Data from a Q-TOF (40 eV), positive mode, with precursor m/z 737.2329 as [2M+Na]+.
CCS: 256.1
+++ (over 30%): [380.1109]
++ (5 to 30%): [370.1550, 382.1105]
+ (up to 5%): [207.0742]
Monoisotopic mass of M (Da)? 357.1210
Which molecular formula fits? C17H21F2NO3S
